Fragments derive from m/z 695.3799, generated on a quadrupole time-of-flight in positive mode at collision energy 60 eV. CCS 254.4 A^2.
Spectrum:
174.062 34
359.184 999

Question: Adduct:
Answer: [2M+Na]+
Question: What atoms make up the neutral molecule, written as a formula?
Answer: C20H24N4O
Question: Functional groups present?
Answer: urea; benzene ring; pyrrolidine; pyrazole
Question: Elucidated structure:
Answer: CCn1ccc(CNC(=O)N2C3C=C(c4ccccc4)CC2CC3)n1
Question: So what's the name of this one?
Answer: N-[(1-ethyl-1H-pyrazol-3-yl)methyl]-3-phenyl-8-azabicyclo[3.2.1]oct-2-ene-8-carboxamide
